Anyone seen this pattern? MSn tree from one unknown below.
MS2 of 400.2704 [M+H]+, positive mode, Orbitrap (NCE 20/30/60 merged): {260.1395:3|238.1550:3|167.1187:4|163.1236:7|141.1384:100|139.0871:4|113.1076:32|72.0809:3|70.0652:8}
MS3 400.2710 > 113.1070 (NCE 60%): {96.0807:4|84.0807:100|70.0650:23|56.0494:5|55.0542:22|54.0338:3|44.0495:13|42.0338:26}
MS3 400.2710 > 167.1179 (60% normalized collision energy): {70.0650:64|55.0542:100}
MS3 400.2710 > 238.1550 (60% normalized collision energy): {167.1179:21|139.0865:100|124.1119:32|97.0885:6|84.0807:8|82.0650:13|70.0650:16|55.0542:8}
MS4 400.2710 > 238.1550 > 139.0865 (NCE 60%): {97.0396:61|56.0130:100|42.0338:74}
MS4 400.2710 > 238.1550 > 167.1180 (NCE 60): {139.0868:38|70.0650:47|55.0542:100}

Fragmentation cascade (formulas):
C22H34N5O2+ -(C16H21N3O2)-> C6H13N2+
C22H34N5O2+ -(C13H19N3O)-> C9H15N2O+
C22H34N5O2+ -(C10H14N2)-> C12H20N3O2+ -(C5H9NO)-> C7H11N2O+
C22H34N5O2+ -(C10H14N2)-> C12H20N3O2+ -(C3H5NO)-> C9H15N2O+
Molecular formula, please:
C22H33N5O2
Proposed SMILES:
O=C(CCNC(=O)N1CCC(N2CCCC2)C1)N1CCN(c2ccccc2)CC1
